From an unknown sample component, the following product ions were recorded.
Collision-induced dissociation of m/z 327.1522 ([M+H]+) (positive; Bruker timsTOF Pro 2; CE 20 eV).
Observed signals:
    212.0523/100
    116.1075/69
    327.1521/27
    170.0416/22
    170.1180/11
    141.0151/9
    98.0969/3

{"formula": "C16H20F2N2O3", "smiles": "CC1CN(C(=O)CCNC(=O)c2ccc(F)cc2F)CC(C)O1"}
